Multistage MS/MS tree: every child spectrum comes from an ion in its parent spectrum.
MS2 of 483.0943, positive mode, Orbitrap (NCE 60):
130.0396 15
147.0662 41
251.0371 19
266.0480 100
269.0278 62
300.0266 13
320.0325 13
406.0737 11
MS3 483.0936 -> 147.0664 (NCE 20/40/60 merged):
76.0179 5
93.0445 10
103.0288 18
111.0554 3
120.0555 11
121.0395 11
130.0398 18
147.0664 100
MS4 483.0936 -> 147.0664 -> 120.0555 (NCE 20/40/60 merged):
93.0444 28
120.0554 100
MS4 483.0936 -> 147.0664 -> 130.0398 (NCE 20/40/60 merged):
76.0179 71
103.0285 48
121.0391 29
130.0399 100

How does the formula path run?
C23H15ClF3N6O+ -(C16H8ClF3N2O)-> C7H7N4+ -(CHN)-> C6H6N3+
C23H15ClF3N6O+ -(C16H8ClF3N2O)-> C7H7N4+ -(H3N)-> C7H4N3+
1. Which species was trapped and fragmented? [M+H]+
2. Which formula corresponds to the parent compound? C23H14ClF3N6O
3. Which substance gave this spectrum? Seletalisib
4. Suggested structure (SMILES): [O-][n+]1cccc(-c2nc3c(Cl)cccc3cc2C(Nc2ncnc3cccnc23)C(F)(F)F)c1
